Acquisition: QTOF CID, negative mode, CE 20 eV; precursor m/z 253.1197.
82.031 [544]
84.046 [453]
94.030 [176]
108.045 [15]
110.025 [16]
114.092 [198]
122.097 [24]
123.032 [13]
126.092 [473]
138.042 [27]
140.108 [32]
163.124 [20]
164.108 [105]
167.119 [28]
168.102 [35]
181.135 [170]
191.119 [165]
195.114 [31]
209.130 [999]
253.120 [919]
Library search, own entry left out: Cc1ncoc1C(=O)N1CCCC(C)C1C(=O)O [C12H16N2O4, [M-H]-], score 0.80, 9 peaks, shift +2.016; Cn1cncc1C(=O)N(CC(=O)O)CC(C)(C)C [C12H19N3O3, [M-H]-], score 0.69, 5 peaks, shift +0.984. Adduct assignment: [M-H]-. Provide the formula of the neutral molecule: C12H18N2O4. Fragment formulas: 209.130 C11H17N2O2-; 126.092 C7H12NO-; 82.031 C4H4NO-. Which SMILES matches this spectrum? Cc1ncoc1C(=O)N(CC(=O)O)CC(C)(C)C.
